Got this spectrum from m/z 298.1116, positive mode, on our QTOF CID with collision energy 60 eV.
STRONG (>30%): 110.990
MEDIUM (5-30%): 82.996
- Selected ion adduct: [M+H]+
- Based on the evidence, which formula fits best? C14H19NO4S
- Assign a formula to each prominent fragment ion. 110.990 C5H3OS+, 82.996 C4H3S+
- In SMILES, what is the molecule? CCOC1CC(NC(=O)c2ccsc2)(C(=O)O)C1(C)C
